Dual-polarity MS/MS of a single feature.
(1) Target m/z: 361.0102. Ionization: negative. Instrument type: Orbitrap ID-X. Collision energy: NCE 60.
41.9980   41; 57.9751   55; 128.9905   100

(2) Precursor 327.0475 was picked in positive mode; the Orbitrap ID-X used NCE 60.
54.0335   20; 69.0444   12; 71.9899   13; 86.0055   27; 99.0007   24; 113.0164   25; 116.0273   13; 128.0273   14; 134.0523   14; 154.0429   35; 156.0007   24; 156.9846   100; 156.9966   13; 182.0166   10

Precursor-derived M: 326.0408 from 361.0102 as [M+Cl]-, 326.0402 from 327.0475 as [M+H]+.
1. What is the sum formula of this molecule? C13H12ClFN4OS
2. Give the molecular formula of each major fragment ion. from the [M+Cl]- precursor, 41.9980 CNO-
3. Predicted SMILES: c1c(F)cc(Cl)cc1C(=O)NC1CN(c2nnc(C)s2)C1
